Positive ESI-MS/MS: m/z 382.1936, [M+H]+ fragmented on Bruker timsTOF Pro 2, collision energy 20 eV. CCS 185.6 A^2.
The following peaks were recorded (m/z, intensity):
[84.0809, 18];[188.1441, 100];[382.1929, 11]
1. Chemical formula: C22H24FN3O2
2. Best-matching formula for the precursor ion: C22H25FN3O2+
3. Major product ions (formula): 84.0809 C5H10N+
4. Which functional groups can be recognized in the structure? tertiary amine, benzene ring, pyrrolidine, aryl fluoride
5. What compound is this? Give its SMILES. Fc1ccc(OCc2noc(CN3CCCC3CCc3ccccc3)n2)cc1
